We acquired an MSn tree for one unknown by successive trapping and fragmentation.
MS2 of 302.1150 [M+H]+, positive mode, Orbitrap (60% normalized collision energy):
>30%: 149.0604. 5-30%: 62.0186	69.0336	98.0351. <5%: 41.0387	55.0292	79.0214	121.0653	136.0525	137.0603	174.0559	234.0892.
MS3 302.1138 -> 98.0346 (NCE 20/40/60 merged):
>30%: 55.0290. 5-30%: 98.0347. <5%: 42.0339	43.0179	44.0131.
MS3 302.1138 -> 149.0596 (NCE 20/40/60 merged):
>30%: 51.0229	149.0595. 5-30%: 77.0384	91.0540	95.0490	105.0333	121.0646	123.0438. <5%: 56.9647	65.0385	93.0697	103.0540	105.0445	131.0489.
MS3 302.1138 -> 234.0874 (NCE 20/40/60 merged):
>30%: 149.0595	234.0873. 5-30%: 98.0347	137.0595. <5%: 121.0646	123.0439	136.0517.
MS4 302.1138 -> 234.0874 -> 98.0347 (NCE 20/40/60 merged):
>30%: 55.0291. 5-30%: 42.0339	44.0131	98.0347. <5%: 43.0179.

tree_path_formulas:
C15H16N3O4+ -(C12H12O3)-> C3H4N3O+
C15H16N3O4+ -(C6H7N3O2)-> C9H9O2+
C15H16N3O4+ -(C4H4O)-> C11H12N3O3+ -(C8H8O2)-> C3H4N3O+
1. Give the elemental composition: C15H15N3O4
2. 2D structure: O=C(Nc1nnc(Cc2ccc3c(c2)OCCO3)o1)C1CC1
